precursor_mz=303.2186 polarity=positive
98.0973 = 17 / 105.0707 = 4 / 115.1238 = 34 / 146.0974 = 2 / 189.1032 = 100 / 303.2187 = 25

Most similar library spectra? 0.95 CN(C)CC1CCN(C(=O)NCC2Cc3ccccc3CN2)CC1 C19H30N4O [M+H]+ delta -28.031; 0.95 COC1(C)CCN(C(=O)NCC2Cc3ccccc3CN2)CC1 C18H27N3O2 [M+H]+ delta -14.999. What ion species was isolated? [M+H]+. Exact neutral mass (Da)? 302.2107. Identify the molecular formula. C17H26N4O. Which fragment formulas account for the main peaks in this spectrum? 189.1032 C11H13N2O+, 115.1238 C6H15N2+, 105.0707 C8H9+, 98.0973 C6H12N+. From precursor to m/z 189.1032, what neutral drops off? C6H14N2. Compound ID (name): 4-(aminomethyl)-N-[(1,2,3,4-tetrahydroisoquinolin-3-yl)methyl]piperidine-1-carboxamide. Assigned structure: C1CN(C(=O)NCC2Cc3ccccc3CN2)CCC1CN. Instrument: Bruker timsTOF Pro 2. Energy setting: 20 eV. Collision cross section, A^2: 178.4.
